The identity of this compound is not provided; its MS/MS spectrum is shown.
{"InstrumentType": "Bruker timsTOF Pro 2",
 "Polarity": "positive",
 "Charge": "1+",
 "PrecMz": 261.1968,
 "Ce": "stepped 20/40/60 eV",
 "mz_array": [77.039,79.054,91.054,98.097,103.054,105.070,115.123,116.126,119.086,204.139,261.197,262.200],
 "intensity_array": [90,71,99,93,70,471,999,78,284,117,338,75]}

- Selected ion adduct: [M+H]+
- Best-fit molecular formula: C16H24N2O
- Structural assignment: Cc1ccccc1CCC(=O)N1CC(C)NC(C)C1
